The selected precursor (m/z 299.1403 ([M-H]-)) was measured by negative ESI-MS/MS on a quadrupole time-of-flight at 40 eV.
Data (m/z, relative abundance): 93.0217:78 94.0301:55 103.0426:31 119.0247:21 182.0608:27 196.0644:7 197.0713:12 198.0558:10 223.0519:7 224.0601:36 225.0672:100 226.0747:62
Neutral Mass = 300.1474
Precursor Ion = C17H19N2O3-
Formula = C17H20N2O3
Rdbe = 9
Smiles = CC(C)(C)OCc1ccc(NC(=O)c2cc[nH]c(=O)c2)cc1
Name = N-{4-[(tert-butoxy)methyl]phenyl}-2-oxo-1,2-dihydropyridine-4-carboxamide
